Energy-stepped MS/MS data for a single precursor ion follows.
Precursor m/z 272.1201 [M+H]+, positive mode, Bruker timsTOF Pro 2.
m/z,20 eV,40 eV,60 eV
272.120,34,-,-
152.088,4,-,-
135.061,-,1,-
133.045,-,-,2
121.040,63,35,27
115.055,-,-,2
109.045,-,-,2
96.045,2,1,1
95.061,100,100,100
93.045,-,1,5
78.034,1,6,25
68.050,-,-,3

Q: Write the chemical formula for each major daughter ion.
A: 121.040 C6H5N2O+, 95.061 C5H7N2+, 78.034 C5H4N+
Q: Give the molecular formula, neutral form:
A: C15H14FN3O
Q: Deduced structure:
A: O=C(Nc1ccncc1)NC1CC1c1ccc(F)cc1
